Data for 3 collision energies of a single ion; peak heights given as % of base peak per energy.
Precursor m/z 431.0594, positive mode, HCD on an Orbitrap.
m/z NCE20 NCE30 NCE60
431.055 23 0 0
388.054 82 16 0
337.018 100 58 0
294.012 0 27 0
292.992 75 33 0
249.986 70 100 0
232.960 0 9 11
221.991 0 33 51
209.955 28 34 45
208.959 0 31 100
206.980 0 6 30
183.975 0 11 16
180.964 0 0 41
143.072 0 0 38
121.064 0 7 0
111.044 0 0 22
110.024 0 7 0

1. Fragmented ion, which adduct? [M+H]+
2. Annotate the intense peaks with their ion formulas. 388.054 C19H19BrNO3+; 337.018 C14H14BrN2O3+; 294.012 C13H13BrNO2+; 292.992 C12H10BrN2O2+; 249.986 C11H9BrNO+; 232.960 C11H6BrO+; 221.991 C10H9BrN+; 209.955 C8H5BrNO+
3. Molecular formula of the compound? C20H19BrN2O4
4. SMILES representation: C(=O)(OCCOc1ccccc1)C1=C(C)NC(=O)NC1c1ccc(Br)cc1
